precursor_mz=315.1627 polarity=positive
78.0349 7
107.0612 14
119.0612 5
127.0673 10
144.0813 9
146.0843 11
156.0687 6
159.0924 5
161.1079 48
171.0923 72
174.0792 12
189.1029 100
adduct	[M+H]+
neutral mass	314.1543
formula	C17H19FN4O
fragments	189.1029 C11H13N2O+, 174.0792 C10H10N2O+, 161.1079 C10H13N2+
smiles	CC1CN(c2ccccn2)CC1C(=O)N(C)c1ncccc1F
instrument	Bruker timsTOF Pro 2
collision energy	40 eV
